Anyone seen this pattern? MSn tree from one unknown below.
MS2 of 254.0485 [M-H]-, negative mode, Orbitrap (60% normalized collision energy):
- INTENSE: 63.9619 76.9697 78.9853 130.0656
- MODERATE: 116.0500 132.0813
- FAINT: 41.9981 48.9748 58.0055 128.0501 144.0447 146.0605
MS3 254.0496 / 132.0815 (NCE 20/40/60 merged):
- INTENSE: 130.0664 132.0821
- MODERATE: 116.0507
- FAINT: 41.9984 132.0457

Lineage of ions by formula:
C11H12NO4S-, minus C2H2O4S gives C9H10N-
{"formula": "C11H13NO4S", "smiles": "CS(=O)(=O)N1CC(CC(=O)O)c2ccccc21"}
